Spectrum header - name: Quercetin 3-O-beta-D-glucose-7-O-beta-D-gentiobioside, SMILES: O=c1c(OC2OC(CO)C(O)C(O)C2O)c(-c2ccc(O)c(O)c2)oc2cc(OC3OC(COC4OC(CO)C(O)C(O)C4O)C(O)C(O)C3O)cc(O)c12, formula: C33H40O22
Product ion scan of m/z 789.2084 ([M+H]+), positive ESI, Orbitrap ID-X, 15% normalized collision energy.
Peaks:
mass: 145.0488, 303.0499, 305.1087, 465.1023, 627.1532
rel_int: 0.033, 0.517, 0.039, 1.000, 0.051
